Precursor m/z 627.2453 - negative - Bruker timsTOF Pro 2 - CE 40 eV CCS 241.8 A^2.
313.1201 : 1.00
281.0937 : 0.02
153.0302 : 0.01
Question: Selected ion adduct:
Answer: [2M-H]-
Question: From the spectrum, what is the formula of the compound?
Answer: C17H18N2O4
Question: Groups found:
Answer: amide, phenol, methoxy, benzene ring, pyridine, pyrrolidine
Question: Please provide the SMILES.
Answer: COc1cc(=O)[nH]cc1C(=O)N1CCCC1c1ccc(O)cc1
